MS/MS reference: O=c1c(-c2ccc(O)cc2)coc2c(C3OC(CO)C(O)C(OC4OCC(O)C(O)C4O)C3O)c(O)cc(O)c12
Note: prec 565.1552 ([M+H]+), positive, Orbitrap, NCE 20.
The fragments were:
- +++ (>30%): 313.0710 [C17H13O6+] / 433.1132 [C21H21O10+]
- ++ (5-30%): 415.1031 [C21H19O9+] / 565.1554 [C26H29O14+]
- + (<5%): 73.0282 [C3H5O2+] / 295.0606 [C17H11O5+] / 337.0710 [C19H13O6+] / 397.0925 [C21H17O8+]
